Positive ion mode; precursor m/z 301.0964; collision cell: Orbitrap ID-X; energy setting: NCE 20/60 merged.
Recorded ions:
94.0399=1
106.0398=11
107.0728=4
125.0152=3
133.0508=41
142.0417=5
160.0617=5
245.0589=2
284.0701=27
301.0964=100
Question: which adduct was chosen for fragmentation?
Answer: [M+H]+
Question: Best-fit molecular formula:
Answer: C14H13ClN6
Question: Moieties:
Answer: aniline nitrogen; benzene ring; pyrimidine; aryl chloride
Question: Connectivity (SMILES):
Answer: CNc1nc(Nc2ccc(C)c(Cl)c2)c2nccnc2n1
